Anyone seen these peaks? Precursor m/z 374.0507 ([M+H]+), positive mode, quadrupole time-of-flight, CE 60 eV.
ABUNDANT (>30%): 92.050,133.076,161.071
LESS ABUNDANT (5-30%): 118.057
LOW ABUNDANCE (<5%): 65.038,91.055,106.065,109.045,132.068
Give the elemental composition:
C17H16BrN3O2
Structure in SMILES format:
Cc1ccc(NC(=O)Cn2c(=O)n(C)c3ccccc32)c(Br)c1
